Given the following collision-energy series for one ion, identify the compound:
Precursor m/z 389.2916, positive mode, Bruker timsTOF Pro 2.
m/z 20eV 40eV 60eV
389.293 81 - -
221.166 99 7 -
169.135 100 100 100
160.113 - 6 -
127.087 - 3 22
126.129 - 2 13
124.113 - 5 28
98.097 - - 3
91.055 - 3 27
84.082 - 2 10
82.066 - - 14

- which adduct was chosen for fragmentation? [M+H]+
- What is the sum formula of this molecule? C22H36N4O2
- Assigned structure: CCCN1CCC(CNC(=O)N(C)CC2(O)CCN(Cc3ccccc3)C2)C1
- Compound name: 1-[(1-benzyl-3-hydroxypyrrolidin-3-yl)methyl]-1-methyl-3-[(1-propylpyrrolidin-3-yl)methyl]urea
